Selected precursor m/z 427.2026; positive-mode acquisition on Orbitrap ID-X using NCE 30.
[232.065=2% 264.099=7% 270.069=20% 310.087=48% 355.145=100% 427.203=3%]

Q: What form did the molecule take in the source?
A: [M+H]+
Q: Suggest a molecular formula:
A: C20H26N8OS
Q: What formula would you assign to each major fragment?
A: 355.145 C16H19N8S+; 310.087 C14H12N7S+
Q: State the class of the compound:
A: Imidazopyrazines
Q: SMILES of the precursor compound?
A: CCN(Cc1cc(Nc2nc(C)cn3c(-c4cn[nH]c4)cnc23)sn1)C(C)(C)CO
